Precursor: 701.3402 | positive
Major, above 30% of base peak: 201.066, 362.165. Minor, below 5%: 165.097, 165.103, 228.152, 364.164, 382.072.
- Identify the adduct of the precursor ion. [2M+Na]+
- Write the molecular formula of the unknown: C17H23F2N3O2
- Canonical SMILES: CC(=O)N1CCCN(C(=O)NCC(C)c2ccc(F)c(F)c2)CC1
- Structure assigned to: 4-acetyl-N-[2-(3,4-difluorophenyl)propyl]-1,4-diazepane-1-carboxamide
- Instrument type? Bruker timsTOF Pro 2
- CE: 60 eV
- Collision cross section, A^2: 252.2
